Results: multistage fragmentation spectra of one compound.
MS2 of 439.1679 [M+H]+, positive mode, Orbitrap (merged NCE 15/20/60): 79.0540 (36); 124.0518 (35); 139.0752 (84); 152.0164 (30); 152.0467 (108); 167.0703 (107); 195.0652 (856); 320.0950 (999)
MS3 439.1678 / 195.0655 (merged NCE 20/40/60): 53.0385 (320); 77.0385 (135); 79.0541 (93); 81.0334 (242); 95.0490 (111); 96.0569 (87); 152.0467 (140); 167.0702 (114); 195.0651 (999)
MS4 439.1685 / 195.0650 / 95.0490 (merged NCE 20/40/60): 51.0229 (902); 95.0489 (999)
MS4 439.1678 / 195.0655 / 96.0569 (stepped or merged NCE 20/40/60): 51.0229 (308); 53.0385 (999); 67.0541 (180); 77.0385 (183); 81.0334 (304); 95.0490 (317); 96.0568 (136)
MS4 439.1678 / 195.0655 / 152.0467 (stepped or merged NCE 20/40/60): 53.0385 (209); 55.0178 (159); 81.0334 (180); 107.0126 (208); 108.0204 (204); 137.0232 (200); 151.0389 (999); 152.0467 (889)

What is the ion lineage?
C24H27N2O4S+, minus C14H16N2S gives C10H11O4+, minus C2H3O gives C8H8O3+
1. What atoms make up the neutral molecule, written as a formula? C24H26N2O4S
2. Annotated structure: COc1cc(C(=O)NCC(c2cccs2)N2CCc3ccccc32)cc(OC)c1OC
